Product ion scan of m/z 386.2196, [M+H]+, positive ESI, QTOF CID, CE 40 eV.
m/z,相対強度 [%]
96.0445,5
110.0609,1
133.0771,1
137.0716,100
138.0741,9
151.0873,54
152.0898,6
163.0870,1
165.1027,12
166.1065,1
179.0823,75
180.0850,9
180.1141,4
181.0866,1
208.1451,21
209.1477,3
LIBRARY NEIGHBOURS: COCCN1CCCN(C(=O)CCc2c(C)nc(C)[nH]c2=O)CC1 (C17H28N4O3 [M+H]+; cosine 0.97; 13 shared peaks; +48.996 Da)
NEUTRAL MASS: 385.2114
FORMULA: C20H27N5O3
SMILES: CCOc1cccc(N2CCN(C(=O)CCc3c(C)nc(C)[nH]c3=O)CC2)n1
